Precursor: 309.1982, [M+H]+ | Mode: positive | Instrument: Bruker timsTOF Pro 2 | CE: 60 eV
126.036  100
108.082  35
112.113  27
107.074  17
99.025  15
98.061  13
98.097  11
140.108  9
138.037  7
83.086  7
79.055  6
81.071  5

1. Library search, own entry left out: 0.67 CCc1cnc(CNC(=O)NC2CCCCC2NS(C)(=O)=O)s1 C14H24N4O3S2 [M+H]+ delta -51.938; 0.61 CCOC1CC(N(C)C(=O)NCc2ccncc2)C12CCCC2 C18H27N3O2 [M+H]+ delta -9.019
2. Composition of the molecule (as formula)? C17H25FN2O2
3. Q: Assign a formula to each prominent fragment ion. 140.108 C8H14NO+, 126.036 C6H5FNO+, 112.113 C7H14N+, 98.097 C6H12N+, 98.061 C5H8NO+
4. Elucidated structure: CC(C)Oc1ccc(NC(=O)C2CCN(C)C(C)C2)c(F)c1
